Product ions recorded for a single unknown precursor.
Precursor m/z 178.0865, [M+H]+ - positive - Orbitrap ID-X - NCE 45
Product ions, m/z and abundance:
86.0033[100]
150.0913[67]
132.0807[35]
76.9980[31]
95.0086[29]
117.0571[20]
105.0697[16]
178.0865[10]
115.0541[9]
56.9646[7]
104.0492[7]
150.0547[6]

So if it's [M+H]+, the molecule itself is 178.0865 - 1.0073 = 177.0792 Da.
One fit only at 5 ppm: C10H11NO2 (error +1.4 ppm, ring plus double bond equivalents 6).
Annotated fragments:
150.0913 C9H12NO+, loss of carbon monoxide (CO)
150.0547 C8H8NO2+, loss of ethylene (C2H4)
132.0807 C9H10N+, loss of formic acid (or H2O + CO) (CH2O2)
117.0571 C8H7N+, loss of C2H5O2
115.0541 C9H7+, loss of CH5NO2
104.0492 C7H6N+, loss of C3H6O2
Bond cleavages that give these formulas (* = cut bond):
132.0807 *c1ccc2c(n1)CCCC2
In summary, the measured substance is O=C(O)c1ccc2c(n1)CCCC2, of composition C10H11NO2.
